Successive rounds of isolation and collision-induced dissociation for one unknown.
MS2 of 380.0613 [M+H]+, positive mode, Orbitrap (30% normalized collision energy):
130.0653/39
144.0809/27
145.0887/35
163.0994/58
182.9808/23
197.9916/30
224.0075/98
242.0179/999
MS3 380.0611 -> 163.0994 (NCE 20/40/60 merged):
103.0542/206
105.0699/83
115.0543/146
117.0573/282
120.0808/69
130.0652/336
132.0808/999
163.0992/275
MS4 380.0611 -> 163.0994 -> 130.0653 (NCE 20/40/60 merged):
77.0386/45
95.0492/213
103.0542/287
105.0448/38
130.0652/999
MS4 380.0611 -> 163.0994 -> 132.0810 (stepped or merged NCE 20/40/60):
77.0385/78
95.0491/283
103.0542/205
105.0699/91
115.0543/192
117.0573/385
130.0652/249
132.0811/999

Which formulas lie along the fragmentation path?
C16H19BrN3O3+ -(C6H6BrN2O2)-> C10H13NO+ -(CH5O)-> C9H8N+
C16H19BrN3O3+ -(C6H6BrN2O2)-> C10H13NO+ -(CH3O)-> C9H10N+
Anyone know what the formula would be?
C16H18BrN3O3
Enter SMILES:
Cc1cc(CNC(=O)N2CCOC(c3ccccc3Br)C2)on1
